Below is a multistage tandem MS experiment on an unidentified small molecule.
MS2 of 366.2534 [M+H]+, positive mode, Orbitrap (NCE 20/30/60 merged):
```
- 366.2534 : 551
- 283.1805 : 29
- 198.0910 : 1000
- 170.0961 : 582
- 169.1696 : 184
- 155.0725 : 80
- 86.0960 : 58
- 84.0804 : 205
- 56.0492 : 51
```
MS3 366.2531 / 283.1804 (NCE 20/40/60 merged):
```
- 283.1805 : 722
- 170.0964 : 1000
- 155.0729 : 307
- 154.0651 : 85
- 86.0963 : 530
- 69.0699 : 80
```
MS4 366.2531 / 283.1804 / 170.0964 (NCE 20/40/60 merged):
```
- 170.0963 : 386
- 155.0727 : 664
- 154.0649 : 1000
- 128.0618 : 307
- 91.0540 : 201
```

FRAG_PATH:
C23H32N3O+, minus C5H9N gives C18H23N2O+, minus C6H11NO gives C12H12N+
{"formula": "C23H31N3O", "name": "1-{[1,4'-BIPIPERIDIN]-1'-YL}-2-[1-(4-METHYLPHENYL)-1H-PYRROL-2-YL]ETHAN-1-ONE", "smiles": "Cc1ccc(-n2cccc2CC(=O)N2CCC(N3CCCCC3)CC2)cc1"}
